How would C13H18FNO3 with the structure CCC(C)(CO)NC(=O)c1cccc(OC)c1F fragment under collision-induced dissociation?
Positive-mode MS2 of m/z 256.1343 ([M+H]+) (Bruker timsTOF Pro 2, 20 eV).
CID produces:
intense (above 30% of base peak)	170.062 [C8H9FNO2+]
moderate (5-30%)	127.056 [C7H8FO+] 153.035 [C8H6FO2+]
faint (below 5%)	256.134 [C13H19FNO3+]
Collision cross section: 155.8
